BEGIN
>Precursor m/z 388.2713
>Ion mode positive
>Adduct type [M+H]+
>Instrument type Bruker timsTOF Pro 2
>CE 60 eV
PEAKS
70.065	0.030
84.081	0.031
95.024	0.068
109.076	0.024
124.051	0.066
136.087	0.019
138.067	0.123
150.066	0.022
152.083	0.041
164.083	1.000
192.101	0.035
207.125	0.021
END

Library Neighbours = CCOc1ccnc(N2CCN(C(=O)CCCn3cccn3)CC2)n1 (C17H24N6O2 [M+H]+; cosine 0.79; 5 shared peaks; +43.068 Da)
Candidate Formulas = C21H33N5O2 (+1.5 ppm), C16H33F4N5O (+4.9 ppm), C18H37N5O2S (-7.2 ppm); 20 CHNOPSFCl formulas within 10 ppm
Formula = C21H33N5O2
Precursor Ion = C21H34N5O2+
Fragments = 164.083 C8H10N3O+; 152.083 C7H10N3O+; 138.067 C6H8N3O+; 124.051 C5H6N3O+; 95.024 C4H3N2O+
Smiles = O=C(CN1CCCN(c2cncc(OCC3CCCC3)n2)CC1)N1CCCC1
